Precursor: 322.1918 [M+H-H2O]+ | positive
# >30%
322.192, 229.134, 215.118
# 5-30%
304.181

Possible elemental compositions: C13H25N9S (-0.8 ppm), C20H25N3O2 (+1.2 ppm), C12H29N5O4S (+3.1 ppm); 14 CHNOPSFCl formulas within 5 ppm. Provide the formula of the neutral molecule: C20H25N3O2. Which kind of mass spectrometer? Orbitrap ID-X. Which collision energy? 20% (normalized).
